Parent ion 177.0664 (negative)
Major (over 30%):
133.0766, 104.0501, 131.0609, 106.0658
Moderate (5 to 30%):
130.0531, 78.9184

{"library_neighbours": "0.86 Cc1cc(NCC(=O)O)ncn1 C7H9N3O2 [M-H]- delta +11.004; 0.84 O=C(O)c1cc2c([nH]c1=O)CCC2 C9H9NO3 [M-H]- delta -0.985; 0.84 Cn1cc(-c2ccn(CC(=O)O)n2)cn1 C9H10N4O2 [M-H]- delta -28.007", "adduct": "[M-H]-", "formula": "C9H10N2O2", "precursor_ion": "C9H9N2O2-", "neutral_losses": "CO2 (carbon dioxide) to 133.0766, CH2O2 (formic acid (or H2O + CO)) to 131.0609", "smiles": "Nc1ncc2c(c1C(=O)O)CCC2", "instrument": "Orbitrap ID-X", "collision_energy": "NCE 60%"}
